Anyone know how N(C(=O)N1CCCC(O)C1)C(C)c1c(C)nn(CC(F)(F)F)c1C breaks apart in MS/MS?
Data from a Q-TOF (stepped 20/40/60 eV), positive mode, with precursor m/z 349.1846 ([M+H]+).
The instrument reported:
84.081	9
109.077	4
122.085	3
124.038	4
128.072	16
135.093	6
159.074	5
165.083	3
171.114	21
179.080	60
185.089	3
205.096	100
248.101	33
349.184	41
